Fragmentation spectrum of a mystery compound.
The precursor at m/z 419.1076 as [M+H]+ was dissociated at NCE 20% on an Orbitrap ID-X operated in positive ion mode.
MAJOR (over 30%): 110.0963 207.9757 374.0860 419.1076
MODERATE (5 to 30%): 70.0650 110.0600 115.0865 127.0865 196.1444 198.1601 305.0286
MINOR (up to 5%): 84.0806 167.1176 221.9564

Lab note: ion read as [M+H]+, so M = 419.1076 - 1.0073 = 418.1003 Da.
Allowing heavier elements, C19H23BrN4O2 fits at -0.3 ppm (RDBE 10).
Annotated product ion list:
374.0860 C18H21BrN3O+, loss of formamide (or NH3 + CO) (CH3NO)
305.0286 C14H14BrN2O+, loss of C5H10N2O
198.1601 C10H20N3O+, loss of C9H4BrNO
196.1444 C10H18N3O+, loss of C9H6BrNO
127.0865 C6H11N2O+, loss of C13H13BrN2O
115.0865 C5H11N2O+, loss of C14H13BrN2O
110.0963 C7H12N+, loss of C12H12BrN3O2
Annotated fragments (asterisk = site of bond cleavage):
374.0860 *C1CCCN1C1CCN(C(=O)c2cc3c(Br)cccc3[nH]2)CC1
305.0286 *C1CCN(C(=O)c2cc3c(Br)cccc3[nH]2)CC1
198.1601 *N1CCC(N2CCCC2C(N)=O)CC1
196.1444 *N1CCC(N2CCCC2C(N)=O)CC1
Note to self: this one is NC(=O)C1CCCN1C1CCN(C(=O)c2cc3c(Br)cccc3[nH]2)CC1, C19H23BrN4O2.
